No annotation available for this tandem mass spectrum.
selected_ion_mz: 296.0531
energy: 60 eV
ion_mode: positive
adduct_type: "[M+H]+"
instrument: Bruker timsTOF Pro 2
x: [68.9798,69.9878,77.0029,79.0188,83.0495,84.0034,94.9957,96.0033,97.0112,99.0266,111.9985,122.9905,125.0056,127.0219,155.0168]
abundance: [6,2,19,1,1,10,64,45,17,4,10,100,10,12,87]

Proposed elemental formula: C12H13N3O2S2
Please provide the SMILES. COC(=O)c1cc(CSc2nnc(C3CC3)[nH]2)cs1
